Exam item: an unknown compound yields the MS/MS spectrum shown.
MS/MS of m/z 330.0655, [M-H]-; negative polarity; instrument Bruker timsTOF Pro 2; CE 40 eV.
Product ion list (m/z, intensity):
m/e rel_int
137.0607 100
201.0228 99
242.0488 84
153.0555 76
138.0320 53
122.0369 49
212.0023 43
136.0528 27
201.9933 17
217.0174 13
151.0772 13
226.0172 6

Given [M-H]-, one obtains M = 330.0655 + 1.0073 = 331.0728 Da.
Taking C13H17NO7S from the 75 candidates at 10 ppm (+0.6 ppm error, RDBE 6).
Identify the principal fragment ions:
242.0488 C10H12NO4S-, loss of C3H4O3
226.0172 C9H8NO4S-, loss of C4H8O3
212.0023 C8H6NO4S-, loss of C5H10O3
201.0228 C8H9O4S-, loss of C5H7NO3
137.0607 C8H9O2-, loss of C5H7NO5S
136.0528 C8H8O2-, loss of C5H8NO5S
122.0369 C7H6O2-, loss of C6H10NO5S
Here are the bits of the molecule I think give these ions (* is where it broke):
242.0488 *CCN(*)S(=O)(=O)c1cc(OC)cc(OC)c1
226.0172 *CN(*)S(=O)(=O)c1cc(OC)cc(OC)c1
212.0023 *N(*)S(=O)(=O)c1cc(OC)cc(OC)c1
201.0228 *S(=O)(=O)c1cc(OC)cc(OC)c1
Result: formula C13H17NO7S, SMILES COc1cc(OC)cc(S(=O)(=O)N2CCOCC2C(=O)O)c1
